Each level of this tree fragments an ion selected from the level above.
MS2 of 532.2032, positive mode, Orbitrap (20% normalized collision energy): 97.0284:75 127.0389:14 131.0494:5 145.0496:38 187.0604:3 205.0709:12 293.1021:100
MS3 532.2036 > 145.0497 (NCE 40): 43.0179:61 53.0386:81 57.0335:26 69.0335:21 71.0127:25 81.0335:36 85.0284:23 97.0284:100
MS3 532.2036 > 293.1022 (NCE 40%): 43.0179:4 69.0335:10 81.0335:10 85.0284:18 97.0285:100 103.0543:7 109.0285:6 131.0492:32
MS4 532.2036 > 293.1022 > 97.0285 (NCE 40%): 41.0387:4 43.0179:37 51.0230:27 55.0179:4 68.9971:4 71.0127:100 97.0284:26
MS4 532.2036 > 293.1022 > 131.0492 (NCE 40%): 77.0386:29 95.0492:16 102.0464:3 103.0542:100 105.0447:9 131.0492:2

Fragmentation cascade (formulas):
C23H34NO13+ -(C17H25NO9)-> C6H9O4+
C23H34NO13+ -(C8H17NO7)-> C15H17O6+ -(C10H12O4)-> C5H5O2+
C23H34NO13+ -(C8H17NO7)-> C15H17O6+ -(C6H10O5)-> C9H7O+
adduct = [M+NH4]+
formula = C23H30O13
class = Cinnamic acids and derivatives / Cinnamic acid esters
smiles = C(O)C1(OC2OC(COC(C)=O)C(O)C(O)C2O)OC(CO)C(OC(=O)C=Cc2ccccc2)C1O
